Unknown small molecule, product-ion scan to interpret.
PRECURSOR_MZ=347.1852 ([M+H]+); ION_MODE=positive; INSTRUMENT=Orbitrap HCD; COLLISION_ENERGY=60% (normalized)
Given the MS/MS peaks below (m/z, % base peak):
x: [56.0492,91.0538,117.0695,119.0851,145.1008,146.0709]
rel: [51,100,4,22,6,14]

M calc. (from [M+H]+): 347.1852 - 1.0073 = 346.1779 Da
24 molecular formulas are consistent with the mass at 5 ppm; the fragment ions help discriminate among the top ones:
C14H19FN10 +0.3 ppm, 100%
C16H22F4N4 -0.4 ppm, 100%
C11H20F2N10O -3.0 ppm, 100%
C21H22N4O -4.2 ppm, 100%
C14H19FN10 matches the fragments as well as C21H22N4O; still, the formula is C21H22N4O (-4.2 ppm, RDBE 13).
Identify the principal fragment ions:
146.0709 C8H8N3+, loss of C13H15NO
119.0851 C9H11+, loss of C12H12N4O
117.0695 C9H9+, loss of C12H14N4O
91.0538 C7H7+, loss of C14H16N4O; benzyl/tropylium
56.0492 C3H6N+, loss of C18H17N3O
Substructure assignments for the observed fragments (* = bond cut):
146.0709 *n1cc(-c2ccccc2)nn1
119.0851 *C(CC)c1ccccc1
117.0695 *C(CC)c1ccccc1
91.0538 *C(*)c1ccccc1
Compound: CCC(C(=O)N1CC(n2cc(-c3ccccc3)nn2)C1)c1ccccc1; Formula: C21H22N4O
